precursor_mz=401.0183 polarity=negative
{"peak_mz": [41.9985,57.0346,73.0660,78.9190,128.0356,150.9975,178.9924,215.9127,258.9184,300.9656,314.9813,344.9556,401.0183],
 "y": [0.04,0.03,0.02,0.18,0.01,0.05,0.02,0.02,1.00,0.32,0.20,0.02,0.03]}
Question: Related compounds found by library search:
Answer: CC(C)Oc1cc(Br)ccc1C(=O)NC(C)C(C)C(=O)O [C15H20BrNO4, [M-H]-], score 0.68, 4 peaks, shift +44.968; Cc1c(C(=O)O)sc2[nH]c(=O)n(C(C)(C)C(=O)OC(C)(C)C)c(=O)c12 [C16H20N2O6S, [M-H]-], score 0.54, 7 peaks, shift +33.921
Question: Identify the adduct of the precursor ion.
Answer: [M-H]-
Question: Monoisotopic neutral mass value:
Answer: 402.0249
Question: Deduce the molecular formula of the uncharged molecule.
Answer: C15H19BrN2O4S
Question: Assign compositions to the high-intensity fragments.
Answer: 300.9656 C10H10BrN2O2S-, 258.9184 C7H4BrN2O2S-, 78.9190 Br-
Question: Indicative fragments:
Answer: 78.9190 = bromide, 41.9985 = cyanate
Question: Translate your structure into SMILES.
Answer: C(C)(C)(C)OC(=O)C(C)(C)n1c(=O)[nH]c2sc(Br)c(C)c2c1=O
Question: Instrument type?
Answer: Orbitrap ID-X
Question: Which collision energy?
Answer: 45% (normalized)
